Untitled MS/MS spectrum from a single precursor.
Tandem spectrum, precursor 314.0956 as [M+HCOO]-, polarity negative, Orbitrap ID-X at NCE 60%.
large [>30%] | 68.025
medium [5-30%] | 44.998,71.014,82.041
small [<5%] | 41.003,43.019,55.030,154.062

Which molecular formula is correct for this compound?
C12H13F2N3O2
Does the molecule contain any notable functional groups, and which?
alcohol; benzene ring; aryl fluoride
Structure, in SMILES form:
CC(O)C(O)(Cn1cncn1)c1ccc(F)cc1F
